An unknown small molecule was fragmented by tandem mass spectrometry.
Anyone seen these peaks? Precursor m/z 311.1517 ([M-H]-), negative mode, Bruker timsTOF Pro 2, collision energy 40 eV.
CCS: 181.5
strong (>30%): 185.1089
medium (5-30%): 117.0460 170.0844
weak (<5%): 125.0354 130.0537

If [M-H]- is correct, the neutral compound is 311.1517 + 1.0073 = 312.1590 Da.
10 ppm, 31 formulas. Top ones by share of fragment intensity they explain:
C17H20N4O2 +1.1 ppm, 100%
C14H21FN4O3 -2.5 ppm, 100%
C12H21ClN8 +3.9 ppm, 100%
Tie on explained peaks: C17H20N4O2 vs C12H21ClN8. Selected C17H20N4O2 at +1.1 ppm, RDBE 10.
So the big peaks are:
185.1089 C12H13N2-, loss of C5H6N2O2
170.0844 C11H10N2-, loss of C6H9N2O2
130.0537 C8H6N2-, loss of C9H13N2O2
125.0354 C5H5N2O2-, loss of C12H14N2
117.0460 C7H5N2-, loss of C10H14N2O2
Answer: C17H20N4O2, Cc1cc(C(=O)NC(CC(C)C)c2nc3ccccc3[nH]2)on1
